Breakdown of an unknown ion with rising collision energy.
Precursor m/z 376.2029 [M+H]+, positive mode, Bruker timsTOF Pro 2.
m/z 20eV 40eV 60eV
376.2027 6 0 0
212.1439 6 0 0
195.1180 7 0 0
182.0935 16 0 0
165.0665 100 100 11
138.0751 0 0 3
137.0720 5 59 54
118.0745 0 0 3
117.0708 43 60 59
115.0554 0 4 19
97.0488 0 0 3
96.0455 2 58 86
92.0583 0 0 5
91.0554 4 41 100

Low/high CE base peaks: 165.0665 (C8H9N2O2+) / 91.0554 (C7H7+).
- What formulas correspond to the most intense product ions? 182.0935 C8H12N3O2+; 165.0665 C8H9N2O2+; 137.0720 C7H9N2O+; 117.0708 C9H9+; 115.0554 C9H7+; 91.0554 C7H7+
- Composition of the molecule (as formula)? C23H25N3O2
- Structure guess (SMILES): Cc1nc(C)c(CC(=O)NC(CCc2ccccc2)c2ccccc2)c(=O)[nH]1
